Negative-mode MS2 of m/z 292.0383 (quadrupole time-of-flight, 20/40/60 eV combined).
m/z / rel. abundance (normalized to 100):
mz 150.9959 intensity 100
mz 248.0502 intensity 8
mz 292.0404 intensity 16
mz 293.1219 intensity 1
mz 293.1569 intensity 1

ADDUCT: [M-H]-
PRECURSOR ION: C14H11ClNO4-
FORMULA: C14H12ClNO4
GROUPS: carboxylic acid, amide, benzene ring, pyrrolidine, furan, aryl chloride
SMILES: O=C(O)C1CCN(C(=O)c2cc3cccc(Cl)c3o2)C1
